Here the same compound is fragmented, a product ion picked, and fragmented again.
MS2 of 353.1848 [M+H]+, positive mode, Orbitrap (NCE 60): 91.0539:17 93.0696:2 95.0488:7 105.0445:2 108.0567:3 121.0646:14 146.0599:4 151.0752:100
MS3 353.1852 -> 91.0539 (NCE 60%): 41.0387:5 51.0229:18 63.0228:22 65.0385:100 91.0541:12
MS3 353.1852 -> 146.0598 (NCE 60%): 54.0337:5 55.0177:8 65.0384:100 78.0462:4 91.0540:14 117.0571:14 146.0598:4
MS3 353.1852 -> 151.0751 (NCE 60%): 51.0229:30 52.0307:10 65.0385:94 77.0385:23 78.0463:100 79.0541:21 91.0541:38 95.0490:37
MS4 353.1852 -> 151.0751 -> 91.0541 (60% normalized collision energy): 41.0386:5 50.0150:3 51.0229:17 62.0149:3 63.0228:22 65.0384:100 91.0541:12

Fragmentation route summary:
C21H25N2O3+ -(C14H18N2O3)-> C7H7+
C21H25N2O3+ -(C12H17NO2)-> C9H8NO+
C21H25N2O3+ -(C12H14N2O)-> C9H11O2+ -(C2H4O2)-> C7H7+
Neutral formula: C21H24N2O3. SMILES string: COc1cc(CN2CCCC(c3nc4ccccc4o3)C2)cc(OC)c1.
